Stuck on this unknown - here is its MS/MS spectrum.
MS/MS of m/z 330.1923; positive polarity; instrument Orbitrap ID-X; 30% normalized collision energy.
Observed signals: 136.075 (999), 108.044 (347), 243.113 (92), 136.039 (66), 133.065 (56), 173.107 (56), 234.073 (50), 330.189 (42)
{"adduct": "[M+H]+", "neutral_mass": "329.1852", "precursor_ion": "C17H24N5O2+", "fragments": "173.107 C11H13N2+; 136.075 C8H10NO+; 108.044 C6H6NO+", "formula": "C17H23N5O2", "rdbe": "9", "smiles": "CCOc1ccc(CN2CCC(NC(=O)c3ccnn3C)C2)cn1"}
